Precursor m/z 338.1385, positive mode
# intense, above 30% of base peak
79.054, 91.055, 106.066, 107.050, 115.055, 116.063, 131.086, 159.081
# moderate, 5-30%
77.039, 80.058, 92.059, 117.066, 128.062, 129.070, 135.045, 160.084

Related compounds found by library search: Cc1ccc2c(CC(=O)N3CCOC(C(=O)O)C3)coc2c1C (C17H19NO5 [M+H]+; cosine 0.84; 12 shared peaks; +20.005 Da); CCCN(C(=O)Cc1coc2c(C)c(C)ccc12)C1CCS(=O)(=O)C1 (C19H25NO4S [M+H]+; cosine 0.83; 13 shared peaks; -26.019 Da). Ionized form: [M+H]+. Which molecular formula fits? C20H19NO4. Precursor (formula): C20H20NO4+. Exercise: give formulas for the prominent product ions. 159.081 C11H11O+; 116.063 C9H8+; 79.054 C6H7+. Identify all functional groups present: carboxylic acid, amide, benzene ring, furan. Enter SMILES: C(=O)(O)C(NC(=O)Cc1coc2c(C)c(C)ccc12)c1ccccc1. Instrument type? Bruker timsTOF Pro 2. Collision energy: 60 eV. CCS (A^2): 179.7.
